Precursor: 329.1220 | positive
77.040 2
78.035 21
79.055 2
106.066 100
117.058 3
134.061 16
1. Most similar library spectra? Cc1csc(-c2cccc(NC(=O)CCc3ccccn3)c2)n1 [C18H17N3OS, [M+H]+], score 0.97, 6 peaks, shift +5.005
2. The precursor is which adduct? [M+H]+
3. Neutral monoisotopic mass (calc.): 328.1136
4. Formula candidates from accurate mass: C19H18ClFN2 (+1.4 ppm), C16H19ClF2N2O (-2.1 ppm), C9H18F6N4S (-2.8 ppm), C17H14F2N4O (+3.5 ppm); 59 CHNOPSFCl formulas within 10 ppm
5. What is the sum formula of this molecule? C17H14F2N4O
6. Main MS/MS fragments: 134.061 C8H8NO+
7. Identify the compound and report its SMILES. c1cccnc1CCC(=O)Nc1cc(-c2cccc(F)c2F)n[nH]1
8. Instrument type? Bruker timsTOF Pro 2
9. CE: 60 eV
10. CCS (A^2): 179.1
